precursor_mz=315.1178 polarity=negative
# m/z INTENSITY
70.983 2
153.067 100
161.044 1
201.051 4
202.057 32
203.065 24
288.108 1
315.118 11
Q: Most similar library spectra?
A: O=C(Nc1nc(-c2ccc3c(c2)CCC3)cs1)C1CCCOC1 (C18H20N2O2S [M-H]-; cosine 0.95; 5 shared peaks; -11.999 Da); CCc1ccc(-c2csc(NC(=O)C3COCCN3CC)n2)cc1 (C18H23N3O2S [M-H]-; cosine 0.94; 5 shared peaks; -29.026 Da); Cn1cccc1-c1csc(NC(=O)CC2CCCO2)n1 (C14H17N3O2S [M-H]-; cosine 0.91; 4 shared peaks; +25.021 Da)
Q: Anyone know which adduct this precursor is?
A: [M-H]-
Q: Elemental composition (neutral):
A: C17H20N2O2S
Q: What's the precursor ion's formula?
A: C17H19N2O2S-
Q: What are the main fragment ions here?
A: 203.065 C11H11N2S-, 202.057 C11H10N2S-, 201.051 C11H9N2S-
Q: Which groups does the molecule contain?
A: amide; benzene ring; thiazole
Q: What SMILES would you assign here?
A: CCc1ccc(-c2csc(NC(=O)C3CCOCC3)n2)cc1
Q: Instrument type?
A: Bruker timsTOF Pro 2
Q: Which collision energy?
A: 40 eV
Q: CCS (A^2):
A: 186.2
